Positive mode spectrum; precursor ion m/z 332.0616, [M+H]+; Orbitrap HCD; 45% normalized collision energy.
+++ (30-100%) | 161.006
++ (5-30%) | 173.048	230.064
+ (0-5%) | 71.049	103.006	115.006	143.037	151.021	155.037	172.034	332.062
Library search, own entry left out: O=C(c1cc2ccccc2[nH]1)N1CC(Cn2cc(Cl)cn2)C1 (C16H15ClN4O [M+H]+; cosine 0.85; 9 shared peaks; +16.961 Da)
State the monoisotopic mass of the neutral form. 331.0546
Molecular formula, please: C16H14ClN3OS
Elucidated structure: O=C(c1cc2ccccc2s1)N1CC(Cn2cc(Cl)cn2)C1
